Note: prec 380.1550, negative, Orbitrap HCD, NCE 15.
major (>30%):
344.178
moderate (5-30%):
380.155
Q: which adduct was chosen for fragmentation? [M+Cl]-. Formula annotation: C19H24FN3O2. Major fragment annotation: 344.178 C19H23FN3O2-. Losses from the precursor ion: ClH (hydrogen chloride) to 344.178. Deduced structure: CC(C)CC(C(=O)Nc1ccc(F)c(C(=O)N(C)C)c1)n1cccc1.
